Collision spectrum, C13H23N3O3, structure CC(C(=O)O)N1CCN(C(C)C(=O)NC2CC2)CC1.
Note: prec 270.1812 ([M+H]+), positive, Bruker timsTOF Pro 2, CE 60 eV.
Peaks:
m/z, Rel. Int.
70.0659, 0.05
82.0529, 0.03
83.0607, 0.10
84.0810, 0.09
95.0611, 0.02
96.0809, 0.03
97.0767, 1.00
100.0762, 0.05
111.0924, 0.15
112.1003, 0.39
125.1081, 0.07
139.1243, 0.05
CCS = 165.1
